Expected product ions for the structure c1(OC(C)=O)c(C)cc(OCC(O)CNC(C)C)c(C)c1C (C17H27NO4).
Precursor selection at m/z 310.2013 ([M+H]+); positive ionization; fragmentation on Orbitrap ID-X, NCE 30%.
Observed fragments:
30-100% at m/z 56.049 / 72.081 / 74.060 / 98.096 / 116.107 / 191.107 / 233.118 / 310.203.
5-30% at m/z 58.065 / 165.091 / 207.102 / 268.155.
